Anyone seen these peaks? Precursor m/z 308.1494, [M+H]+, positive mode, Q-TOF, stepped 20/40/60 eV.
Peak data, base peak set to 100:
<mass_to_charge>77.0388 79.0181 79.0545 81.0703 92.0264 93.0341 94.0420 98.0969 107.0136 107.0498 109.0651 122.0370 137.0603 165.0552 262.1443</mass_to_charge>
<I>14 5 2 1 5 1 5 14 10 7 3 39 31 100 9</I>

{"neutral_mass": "307.1420", "precursor_ion": "C16H22NO5+", "fragments": "165.0552 C9H9O3+; 137.0603 C8H9O2+; 122.0370 C7H6O2+; 98.0969 C6H12N+; 77.0388 C6H5+", "formula": "C16H21NO5", "rdbe": "7", "groups": "carboxylic acid, amide, methoxy, benzene ring", "smiles": "COc1cc(OC)cc(C(=O)NC2(C(=O)O)CCCCC2)c1"}
